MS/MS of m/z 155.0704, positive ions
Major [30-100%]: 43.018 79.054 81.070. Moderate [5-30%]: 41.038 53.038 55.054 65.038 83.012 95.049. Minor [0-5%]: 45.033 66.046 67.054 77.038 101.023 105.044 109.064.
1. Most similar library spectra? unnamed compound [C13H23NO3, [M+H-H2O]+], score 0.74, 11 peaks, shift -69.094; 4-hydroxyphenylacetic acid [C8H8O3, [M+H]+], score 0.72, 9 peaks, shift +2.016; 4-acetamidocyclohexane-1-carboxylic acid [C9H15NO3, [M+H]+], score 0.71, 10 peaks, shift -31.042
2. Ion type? [M+H]+
3. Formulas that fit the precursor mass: C8H10O3 (+0.8 ppm), C6H12F2S (+2.2 ppm)
4. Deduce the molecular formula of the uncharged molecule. C8H10O3
5. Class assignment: Pyranones and derivatives
6. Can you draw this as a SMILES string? Cc1oc(=O)c(C)c(O)c1C
7. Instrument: Orbitrap ID-X
8. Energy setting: NCE 60%
